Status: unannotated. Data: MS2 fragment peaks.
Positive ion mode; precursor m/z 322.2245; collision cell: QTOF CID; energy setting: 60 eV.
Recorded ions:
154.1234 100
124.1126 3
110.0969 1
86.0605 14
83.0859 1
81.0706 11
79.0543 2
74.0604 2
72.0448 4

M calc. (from [M+H]+): 322.2245 - 1.0073 = 321.2172 Da
Tolerance 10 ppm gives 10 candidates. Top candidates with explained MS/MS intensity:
C13H28FN5O3 -1.2 ppm, 98%
C16H27N5O2 +2.3 ppm, 100%
C14H32N3O3P -2.8 ppm, 98%
C13H31N5O2S -8.2 ppm, 98%
C11H25F2N9 -8.9 ppm, 27%
Fragment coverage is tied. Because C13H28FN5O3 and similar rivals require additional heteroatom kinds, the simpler C16H27N5O2 is chosen (+2.3 ppm; RDBE 6).
Going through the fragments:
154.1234 C9H16NO+, loss of C7H12N4O
86.0605 C4H8NO+, loss of C12H20N4O
81.0706 C6H9+, loss of C10H19N5O2
72.0448 C3H6NO+, loss of C13H22N4O
Fragment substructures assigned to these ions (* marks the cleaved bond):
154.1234 *CN1CCOC2CCCCC21
81.0706 *C1CCCCC1*
Hit: 4-({1-[(oxan-4-yl)methyl]-1H-1,2,3,4-tetrazol-5-yl}methyl)-octahydro-2H-1,4-benzoxazine, C16H27N5O2, C1CCC2C(C1)OCCN2Cc1nnnn1CC1CCOCC1
